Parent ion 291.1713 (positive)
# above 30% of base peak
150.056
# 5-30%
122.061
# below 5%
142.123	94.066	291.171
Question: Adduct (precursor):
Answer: [M+H]+
Question: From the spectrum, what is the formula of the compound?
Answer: C16H22N2O3
Question: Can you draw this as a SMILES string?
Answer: O=c1cc(C)ccn1CC(=O)N1CCC2(CCCOC2)C1
Question: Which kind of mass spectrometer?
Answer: Bruker timsTOF Pro 2
Question: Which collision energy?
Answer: 20 eV
Question: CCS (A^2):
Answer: 168.5
